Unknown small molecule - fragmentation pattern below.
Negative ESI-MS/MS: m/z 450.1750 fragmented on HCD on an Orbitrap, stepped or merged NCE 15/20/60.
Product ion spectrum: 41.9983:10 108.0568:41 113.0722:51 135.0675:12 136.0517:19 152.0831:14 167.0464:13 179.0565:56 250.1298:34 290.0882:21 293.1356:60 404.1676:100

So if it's [M+HCOO]-, the molecule itself is 450.1750 - 44.9982 = 405.1768 Da.
With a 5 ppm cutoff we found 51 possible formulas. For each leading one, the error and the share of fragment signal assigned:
C14H24FN7O6 -1.0 ppm, 100%
C17H23N7O5 +1.8 ppm, 100%
C20H22F3N5O -2.1 ppm, 100%
C15H25F2N7O2S +2.3 ppm, 95%
C17H31N3O4S2 +3.0 ppm, 97%
Equal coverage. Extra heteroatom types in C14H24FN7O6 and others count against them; C17H23N7O5 stands (+1.8 ppm, RDBE 10).
Fragment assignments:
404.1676 C17H22N7O5-, loss of formic acid from the adduct (CH2O2)
167.0464 C7H7N2O3-, loss of C11H17N5O4
152.0831 C7H10N3O-, loss of C11H14N4O6
136.0517 C6H6N3O-, loss of C12H18N4O6
135.0675 C6H7N4-, loss of C12H17N3O7
113.0722 C5H9N2O-, loss of C13H15N5O6
108.0568 C5H6N3-, loss of C13H18N4O7
41.9983 CNO-, loss of C17H24N6O6; cyanate
Candidate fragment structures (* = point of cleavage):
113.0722 *N1CCCC1C(N)=O
108.0568 *NC(*)Cc1cnc[nH]1
Compound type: Organic acids and derivatives > Carboxylic acids and derivatives > Amino acids, peptides, and analogues
Our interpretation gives Taltirelin (C17H23N7O5): CN1C(=O)CC(C(=O)NC(Cc2cnc[nH]2)C(=O)N2CCCC2C(N)=O)NC1=O
